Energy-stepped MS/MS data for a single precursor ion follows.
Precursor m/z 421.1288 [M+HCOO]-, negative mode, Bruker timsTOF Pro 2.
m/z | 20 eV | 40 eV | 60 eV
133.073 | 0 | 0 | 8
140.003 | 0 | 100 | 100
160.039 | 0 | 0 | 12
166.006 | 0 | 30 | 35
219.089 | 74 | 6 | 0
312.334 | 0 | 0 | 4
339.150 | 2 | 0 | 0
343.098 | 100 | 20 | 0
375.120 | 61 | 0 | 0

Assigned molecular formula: C18H21ClN4O3. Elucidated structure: COc1cccc(Cl)c1CC(=O)NCC1CCn2ncc(C(N)=O)c2C1.
